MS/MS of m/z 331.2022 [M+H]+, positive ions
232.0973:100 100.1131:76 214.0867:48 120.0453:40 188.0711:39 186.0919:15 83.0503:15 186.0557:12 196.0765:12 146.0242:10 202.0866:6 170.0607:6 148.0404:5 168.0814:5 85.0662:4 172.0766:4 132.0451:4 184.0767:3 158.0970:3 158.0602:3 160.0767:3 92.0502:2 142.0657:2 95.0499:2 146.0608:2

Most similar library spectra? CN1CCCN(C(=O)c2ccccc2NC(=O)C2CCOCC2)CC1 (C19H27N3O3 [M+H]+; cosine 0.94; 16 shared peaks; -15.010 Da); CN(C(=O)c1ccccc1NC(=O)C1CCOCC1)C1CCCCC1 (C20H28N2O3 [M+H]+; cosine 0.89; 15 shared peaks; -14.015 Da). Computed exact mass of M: 330.1943. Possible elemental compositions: C19H26N2O3 (+1.8 ppm), C17H28F2N2S (+2.4 ppm), C9H27FN8O2S (-3.8 ppm), C13H28F2N2O5 (-5.2 ppm); 26 CHNOPSFCl formulas within 10 ppm. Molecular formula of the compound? C19H26N2O3. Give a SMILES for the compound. CC1CCN(C(=O)c2ccccc2NC(=O)C2CCOCC2)CC1. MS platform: Bruker timsTOF Pro 2. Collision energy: 40 eV. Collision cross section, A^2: 259.6.
